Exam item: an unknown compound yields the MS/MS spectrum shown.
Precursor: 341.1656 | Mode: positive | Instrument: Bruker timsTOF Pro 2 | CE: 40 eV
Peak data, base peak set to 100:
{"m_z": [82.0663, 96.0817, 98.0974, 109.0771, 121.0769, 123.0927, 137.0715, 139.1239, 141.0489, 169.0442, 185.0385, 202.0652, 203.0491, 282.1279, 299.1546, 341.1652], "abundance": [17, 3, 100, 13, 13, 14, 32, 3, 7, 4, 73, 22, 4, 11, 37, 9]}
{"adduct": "[M+H]+", "precursor_ion": "C15H25N4O3S+", "formula": "C15H24N4O3S", "smiles": "CC(=O)N1CCC(CNS(=O)(=O)c2cn3c(n2)CCCC3)CC1", "name": "N-[(1-acetylpiperidin-4-yl)methyl]-5H,6H,7H,8H-imidazo[1,2-a]pyridine-2-sulfonamide"}
